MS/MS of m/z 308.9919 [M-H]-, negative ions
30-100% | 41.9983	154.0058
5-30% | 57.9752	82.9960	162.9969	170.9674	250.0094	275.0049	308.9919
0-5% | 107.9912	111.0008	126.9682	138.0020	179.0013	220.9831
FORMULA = C13H11ClN2OS2
SMILES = O=C(NC(=S)NCc1cccs1)c1ccc(Cl)cc1
NAME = N-(4-chlorobenzoyl)-N'-(2-thienylmethyl)thiourea
INSTRUMENT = Orbitrap ID-X, MSn scans merged into one pseudo-MS2
COLLISION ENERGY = NCE 20/30/40/60 merged
